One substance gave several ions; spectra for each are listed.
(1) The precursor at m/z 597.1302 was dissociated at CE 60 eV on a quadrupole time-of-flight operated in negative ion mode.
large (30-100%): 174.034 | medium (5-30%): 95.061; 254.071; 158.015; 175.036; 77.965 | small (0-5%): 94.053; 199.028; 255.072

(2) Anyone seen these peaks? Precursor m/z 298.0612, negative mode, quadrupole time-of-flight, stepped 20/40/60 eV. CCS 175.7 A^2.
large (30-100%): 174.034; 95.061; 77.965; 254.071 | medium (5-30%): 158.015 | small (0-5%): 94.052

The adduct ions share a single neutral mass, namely 299.0687 from 597.1302 as [2M-H]-, 299.0685 from 298.0612 as [M-H]-.
formula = C10H13N5O4S
fragments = from the [M-H]- precursor, 254.071 C9H12N5O2S-, 174.034 C5H8N3O2S-, 95.061 C5H7N2-, 77.965 NO2S-
smiles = Cc1n[nH]c(C)c1S(=O)(=O)Nc1cc(C(=O)O)n(C)n1
name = 3-(3,5-dimethyl-1H-pyrazole-4-sulfonamido)-1-methyl-1H-pyrazole-5-carboxylic acid
